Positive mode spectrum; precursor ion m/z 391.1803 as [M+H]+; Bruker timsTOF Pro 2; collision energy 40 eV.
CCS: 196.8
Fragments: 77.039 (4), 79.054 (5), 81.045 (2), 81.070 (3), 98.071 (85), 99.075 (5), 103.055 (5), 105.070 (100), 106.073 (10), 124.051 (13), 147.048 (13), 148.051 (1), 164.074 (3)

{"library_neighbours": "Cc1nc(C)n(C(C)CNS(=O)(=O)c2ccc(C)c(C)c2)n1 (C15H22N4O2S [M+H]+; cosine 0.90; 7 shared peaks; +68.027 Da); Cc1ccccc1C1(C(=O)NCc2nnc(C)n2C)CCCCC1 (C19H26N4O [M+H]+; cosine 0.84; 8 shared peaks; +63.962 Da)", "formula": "C19H26N4O3S", "name": "1-[(1,1-dioxo-1lambda6-thian-4-yl)methyl]-3-[4-methyl-1-(1-phenylethyl)-1H-pyrazol-3-yl]urea", "smiles": "Cc1cn(C(C)c2ccccc2)nc1NC(=O)NCC1CCS(=O)(=O)CC1"}
